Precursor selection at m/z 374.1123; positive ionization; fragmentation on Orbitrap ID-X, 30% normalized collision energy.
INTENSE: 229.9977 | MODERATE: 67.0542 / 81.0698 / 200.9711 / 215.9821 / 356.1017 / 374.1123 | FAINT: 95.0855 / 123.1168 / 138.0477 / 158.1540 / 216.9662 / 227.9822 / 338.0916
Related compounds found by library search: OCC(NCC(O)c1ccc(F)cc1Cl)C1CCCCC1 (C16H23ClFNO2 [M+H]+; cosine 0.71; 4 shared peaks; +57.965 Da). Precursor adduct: [M+H]+. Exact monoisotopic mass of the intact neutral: 373.1053. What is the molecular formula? C17H25BrFNO2. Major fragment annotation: 356.1017 C17H24BrFNO+; 229.9977 C9H10BrFN+; 200.9711 C8H7BrF+. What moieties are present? alcohol; secondary amine; benzene ring; aryl fluoride; aryl bromide. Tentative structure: OCC(CNCC(O)c1ccc(F)c(Br)c1)CC1CCCC1.
